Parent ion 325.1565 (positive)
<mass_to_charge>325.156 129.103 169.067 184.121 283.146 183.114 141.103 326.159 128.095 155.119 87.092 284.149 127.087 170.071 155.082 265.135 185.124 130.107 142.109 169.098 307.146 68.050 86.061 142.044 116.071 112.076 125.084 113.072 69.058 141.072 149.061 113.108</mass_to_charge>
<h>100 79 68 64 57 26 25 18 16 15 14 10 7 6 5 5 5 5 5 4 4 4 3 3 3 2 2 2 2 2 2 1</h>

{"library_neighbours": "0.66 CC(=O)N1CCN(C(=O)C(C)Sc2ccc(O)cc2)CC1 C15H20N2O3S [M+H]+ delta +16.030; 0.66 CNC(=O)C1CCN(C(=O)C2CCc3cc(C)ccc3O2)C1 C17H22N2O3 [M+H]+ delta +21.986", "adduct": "[M+H]+", "formula": "C16H21FN2O4", "fragments": "184.121 C9H16N2O2+; 169.067 C9H10FO2+; 129.103 C6H13N2O+", "smiles": "COc1ccc(OC(C)C(=O)N2CCN(C(C)=O)CC2)cc1F", "instrument": "Bruker timsTOF Pro 2", "collision_energy": "20 eV", "ccs": "176.0"}
